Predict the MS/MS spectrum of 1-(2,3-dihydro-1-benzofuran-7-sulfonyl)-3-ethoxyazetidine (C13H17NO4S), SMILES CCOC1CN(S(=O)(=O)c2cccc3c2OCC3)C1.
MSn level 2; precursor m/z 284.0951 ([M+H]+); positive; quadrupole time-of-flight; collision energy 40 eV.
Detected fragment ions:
**Large [>30%]** 91.0546 [C7H7+],119.0497 [C8H7O+]
**Medium [5-30%]** 135.0448,183.0112 [C8H7O3S+]
**Small [<5%]** 65.0391 [C5H5+],79.0547 [C6H7+],107.0494 [C7H7O+]
